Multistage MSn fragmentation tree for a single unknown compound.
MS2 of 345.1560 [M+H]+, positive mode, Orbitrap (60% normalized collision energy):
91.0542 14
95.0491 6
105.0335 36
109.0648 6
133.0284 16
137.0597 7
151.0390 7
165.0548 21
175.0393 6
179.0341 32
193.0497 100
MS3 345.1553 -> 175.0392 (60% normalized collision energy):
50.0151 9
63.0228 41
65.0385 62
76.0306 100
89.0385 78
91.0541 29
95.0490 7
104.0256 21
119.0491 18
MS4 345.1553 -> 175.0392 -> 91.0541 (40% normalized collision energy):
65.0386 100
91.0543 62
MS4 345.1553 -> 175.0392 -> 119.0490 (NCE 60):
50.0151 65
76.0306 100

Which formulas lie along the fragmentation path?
C17H21N4O4+ -(C7H14N4O)-> C10H7O3+ -(C3O3)-> C7H7+
C17H21N4O4+ -(C7H14N4O)-> C10H7O3+ -(C2O2)-> C8H7O+
1. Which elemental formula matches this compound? C17H20N4O4
2. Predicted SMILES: COc1cc(C)c(C(=O)N2CCCC2c2nncn2C)cc1C(=O)O
